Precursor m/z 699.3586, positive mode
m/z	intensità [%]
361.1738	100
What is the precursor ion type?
[2M+Na]+
Which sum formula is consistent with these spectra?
C17H26N2O5
Peak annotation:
361.1738 C17H26N2NaO5+
Which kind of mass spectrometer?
Bruker timsTOF Pro 2
Collision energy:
60 eV
CCS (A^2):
252.8
